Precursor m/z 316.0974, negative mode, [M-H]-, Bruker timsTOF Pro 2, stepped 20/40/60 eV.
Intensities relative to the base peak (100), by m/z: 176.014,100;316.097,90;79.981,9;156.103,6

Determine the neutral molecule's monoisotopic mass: 317.1045. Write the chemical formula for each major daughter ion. 156.103 C8H14NO2-; 79.981 H2NO2S-. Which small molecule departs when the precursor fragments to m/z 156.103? C4H4N2O3S. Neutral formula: C12H19N3O5S. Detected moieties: carboxylic acid; sulfonamide. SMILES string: Cc1onc(N)c1S(=O)(=O)NC1CCCCCC1C(=O)O.
